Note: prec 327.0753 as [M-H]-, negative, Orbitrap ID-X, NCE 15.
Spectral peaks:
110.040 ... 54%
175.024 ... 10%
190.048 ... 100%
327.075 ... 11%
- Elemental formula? C15H12F4N2O2
- Can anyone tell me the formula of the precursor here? C15H11F4N2O2-
- Assign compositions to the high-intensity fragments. 110.040 C6H5FN-
- Unsaturation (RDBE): 9
- Output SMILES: c1(OC)ccc(C(F)(F)F)cc1NC(=O)Nc1ccccc1F
